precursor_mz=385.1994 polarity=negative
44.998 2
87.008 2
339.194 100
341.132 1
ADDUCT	[M+HCOO]-
FORMULA	C18H24N6O
SMILES	CCC(C)n1ncc2c(C(=O)Nc3c(C)nn(C)c3C)cc(C)nc21
INSTRUMENT	Orbitrap ID-X
COLLISION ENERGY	NCE 15
